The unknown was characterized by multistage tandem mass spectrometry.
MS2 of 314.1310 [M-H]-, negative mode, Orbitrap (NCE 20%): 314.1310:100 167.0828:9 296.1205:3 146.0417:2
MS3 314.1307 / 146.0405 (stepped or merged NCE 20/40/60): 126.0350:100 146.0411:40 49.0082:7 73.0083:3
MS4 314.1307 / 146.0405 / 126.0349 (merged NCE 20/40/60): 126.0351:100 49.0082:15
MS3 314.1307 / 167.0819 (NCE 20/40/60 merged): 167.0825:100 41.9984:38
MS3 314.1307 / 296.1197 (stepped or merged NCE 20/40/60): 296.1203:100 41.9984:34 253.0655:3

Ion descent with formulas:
C17H17FN3O2-, minus C8H12N2O2 gives C9H5FN-, minus FH gives C9H4N-
C17H17FN3O2-, minus C9H6FN gives C8H11N2O2-
C17H17FN3O2-, minus H2O gives C17H15FN3O-
1. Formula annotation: C17H18FN3O2
2. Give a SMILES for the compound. c1(F)ccc2ncc(C(=O)NC3(C(N)=O)CCCCC3)cc2c1
